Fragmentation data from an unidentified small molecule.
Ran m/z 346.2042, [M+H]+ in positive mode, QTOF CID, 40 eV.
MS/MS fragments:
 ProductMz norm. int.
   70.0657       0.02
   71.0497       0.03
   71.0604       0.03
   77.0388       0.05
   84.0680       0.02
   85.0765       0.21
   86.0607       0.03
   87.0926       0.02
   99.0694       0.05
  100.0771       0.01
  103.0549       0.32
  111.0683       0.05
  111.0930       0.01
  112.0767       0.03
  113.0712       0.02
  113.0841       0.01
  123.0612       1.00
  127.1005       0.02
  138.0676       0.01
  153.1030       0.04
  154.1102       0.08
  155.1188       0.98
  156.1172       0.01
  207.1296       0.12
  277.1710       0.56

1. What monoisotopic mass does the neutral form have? 345.1965
2. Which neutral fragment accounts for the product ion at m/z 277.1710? C2H3N3
3. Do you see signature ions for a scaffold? 77.0388 = phenyl
4. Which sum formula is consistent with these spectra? C18H24FN5O
5. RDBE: 9
6. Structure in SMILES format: CC(c1ccccc1F)N1CCN(C(=O)CCCn2cncn2)CC1
